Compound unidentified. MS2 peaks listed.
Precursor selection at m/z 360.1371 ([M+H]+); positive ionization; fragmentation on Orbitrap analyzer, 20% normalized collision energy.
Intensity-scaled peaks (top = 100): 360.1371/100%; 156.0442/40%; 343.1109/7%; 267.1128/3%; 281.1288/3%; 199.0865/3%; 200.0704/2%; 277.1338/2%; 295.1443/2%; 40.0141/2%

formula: C18H21N3O3S
smiles: N=S1(=O)CCC2(CC1)CN(C(=O)c1ccc3ccncc3c1)CCO2
